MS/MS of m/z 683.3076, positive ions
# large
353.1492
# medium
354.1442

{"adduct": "[2M+Na]+", "neutral_mass": "330.1580", "formula": "C18H22N2O4", "instrument": "Bruker timsTOF Pro 2", "collision_energy": "40 eV", "ccs": "245.8"}
